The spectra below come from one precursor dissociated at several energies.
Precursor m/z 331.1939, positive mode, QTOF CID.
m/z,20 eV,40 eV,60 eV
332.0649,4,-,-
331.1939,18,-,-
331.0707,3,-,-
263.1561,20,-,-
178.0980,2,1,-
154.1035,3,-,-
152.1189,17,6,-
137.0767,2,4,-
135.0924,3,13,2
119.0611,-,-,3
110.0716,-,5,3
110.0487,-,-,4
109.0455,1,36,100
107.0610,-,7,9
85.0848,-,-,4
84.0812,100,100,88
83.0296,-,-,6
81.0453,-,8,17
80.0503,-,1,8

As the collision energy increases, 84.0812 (C5H10N+) gives way to 109.0455 (C7H6F+) as the dominant ion.
Q: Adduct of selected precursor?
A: [M+H]+
Q: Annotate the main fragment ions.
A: 263.1561 C15H20FN2O+; 109.0455 C7H6F+; 84.0812 C5H10N+; 81.0453 C4H5N2+
Q: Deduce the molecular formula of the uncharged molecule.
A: C18H23FN4O
Q: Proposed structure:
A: CC(Cc1ccccc1F)NC(=O)N1CCCCC1c1cn[nH]c1
